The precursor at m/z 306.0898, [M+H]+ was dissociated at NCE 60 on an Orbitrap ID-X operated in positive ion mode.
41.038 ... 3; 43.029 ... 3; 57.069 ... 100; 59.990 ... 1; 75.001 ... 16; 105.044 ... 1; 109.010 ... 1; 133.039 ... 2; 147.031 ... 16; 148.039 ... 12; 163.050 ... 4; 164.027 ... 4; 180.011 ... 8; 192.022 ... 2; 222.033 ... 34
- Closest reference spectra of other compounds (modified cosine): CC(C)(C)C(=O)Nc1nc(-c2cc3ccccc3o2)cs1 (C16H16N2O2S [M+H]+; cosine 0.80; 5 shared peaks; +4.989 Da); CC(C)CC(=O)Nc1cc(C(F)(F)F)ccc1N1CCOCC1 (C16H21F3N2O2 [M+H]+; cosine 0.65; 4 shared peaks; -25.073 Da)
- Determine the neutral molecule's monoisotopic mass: 305.0834
- Which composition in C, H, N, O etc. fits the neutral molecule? C14H15N3O3S
- Assign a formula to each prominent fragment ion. 222.033 C9H8N3O2S+; 164.027 C7H6N3S+; 57.069 C4H9+; 41.038 C3H5+
- Degrees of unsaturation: 9
- Deduced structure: CC(C)(C)C(=O)Nc1nnc(-c2ccc3c(c2)OCO3)s1
